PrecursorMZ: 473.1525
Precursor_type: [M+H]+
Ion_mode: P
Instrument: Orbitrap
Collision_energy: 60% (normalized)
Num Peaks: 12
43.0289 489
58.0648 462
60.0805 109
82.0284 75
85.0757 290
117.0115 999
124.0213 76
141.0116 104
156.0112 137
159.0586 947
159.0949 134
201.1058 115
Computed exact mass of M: 472.1450. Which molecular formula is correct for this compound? C19H28N4O6S2. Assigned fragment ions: 201.1058 C9H17N2OS+; 159.0949 C7H15N2S+; 159.0586 C6H11N2OS+; 156.0112 C6H6NO2S+; 117.0115 C3H5N2OS+; 85.0757 C4H9N2+; 60.0805 C3H10N+; 58.0648 C3H8N+. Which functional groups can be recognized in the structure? carboxylic acid, ester, amide, lactam, thioether. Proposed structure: CC(=O)OCC1=C(C(=O)O)N2C(=O)C(NC(=O)CSC(=NC(C)C)NC(C)C)C2SC1. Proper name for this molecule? Cefathiamidine.
